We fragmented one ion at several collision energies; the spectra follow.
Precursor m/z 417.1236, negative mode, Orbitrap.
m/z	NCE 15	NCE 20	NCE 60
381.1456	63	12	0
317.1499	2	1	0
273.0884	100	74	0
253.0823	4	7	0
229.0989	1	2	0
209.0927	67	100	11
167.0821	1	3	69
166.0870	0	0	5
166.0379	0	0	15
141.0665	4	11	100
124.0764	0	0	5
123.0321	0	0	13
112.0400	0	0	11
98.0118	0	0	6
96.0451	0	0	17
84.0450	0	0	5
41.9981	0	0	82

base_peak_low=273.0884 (C14H13N2O4-); base_peak_high=141.0665 (C6H9N2O2-)
Question: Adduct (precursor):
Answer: [M+Cl]-
Question: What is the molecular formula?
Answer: C18H23FN2O6
Question: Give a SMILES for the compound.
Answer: CC(C)C(NC(=O)OCc1ccccc1)C(=O)NC(CC(=O)O)C(=O)CF
